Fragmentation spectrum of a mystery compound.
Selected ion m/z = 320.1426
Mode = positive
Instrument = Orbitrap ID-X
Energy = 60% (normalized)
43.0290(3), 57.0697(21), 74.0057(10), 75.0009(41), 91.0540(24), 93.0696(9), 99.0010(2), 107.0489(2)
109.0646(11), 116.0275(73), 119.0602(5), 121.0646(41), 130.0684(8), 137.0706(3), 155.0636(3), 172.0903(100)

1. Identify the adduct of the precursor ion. [M+H]+
2. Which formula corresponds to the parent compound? C16H21N3O2S
3. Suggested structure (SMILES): c1ccc(CC(=O)Nc2nnc(CC(C)(C)C)s2)c(OC)c1
